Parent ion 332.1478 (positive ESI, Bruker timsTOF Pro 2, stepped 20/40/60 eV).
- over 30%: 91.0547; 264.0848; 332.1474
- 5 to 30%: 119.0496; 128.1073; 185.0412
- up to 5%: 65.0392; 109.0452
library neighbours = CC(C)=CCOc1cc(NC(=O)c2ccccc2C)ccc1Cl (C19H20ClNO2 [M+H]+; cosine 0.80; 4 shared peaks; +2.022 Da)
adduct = [M+H]+
candidate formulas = C11H24ClF2N5S (-1.1 ppm), C16H20F3NO3 (+3.0 ppm), C14H22F5NS (+3.7 ppm); 47 CHNOPSFCl formulas within 10 ppm
formula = C16H20F3NO3
fragments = 264.0848 C11H13F3NO3+; 185.0412 C9H7F2O2+; 128.1073 C7H14NO+; 119.0496 C8H7O+; 91.0547 C7H7+
diagnostic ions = 91.0547 = benzyl/tropylium
smiles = OCC(NC1COC2(CCC2)C1)c1ccccc1OC(F)(F)F
